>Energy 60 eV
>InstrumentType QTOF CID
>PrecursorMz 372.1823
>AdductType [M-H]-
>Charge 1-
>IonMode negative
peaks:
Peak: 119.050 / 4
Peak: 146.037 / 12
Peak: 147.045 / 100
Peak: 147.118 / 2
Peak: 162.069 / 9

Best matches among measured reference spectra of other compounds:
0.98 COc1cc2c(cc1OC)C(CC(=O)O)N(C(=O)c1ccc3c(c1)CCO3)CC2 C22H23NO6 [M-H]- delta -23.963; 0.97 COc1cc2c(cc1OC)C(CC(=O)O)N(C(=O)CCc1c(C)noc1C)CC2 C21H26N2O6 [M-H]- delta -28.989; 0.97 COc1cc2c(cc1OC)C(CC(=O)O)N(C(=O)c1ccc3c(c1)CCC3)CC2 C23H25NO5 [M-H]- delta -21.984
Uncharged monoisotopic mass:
373.1889
State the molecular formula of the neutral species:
C21H27NO5
Any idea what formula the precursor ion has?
C21H26NO5-
What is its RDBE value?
9
Suggested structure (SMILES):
COc1cc2c(cc1OC)C(CC(=O)O)N(C(=O)CC1C=CCCC1)CC2
Library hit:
2-{2-[2-(cyclohex-2-en-1-yl)acetyl]-6,7-dimethoxy-1,2,3,4-tetrahydroisoquinolin-1-yl}acetic acid
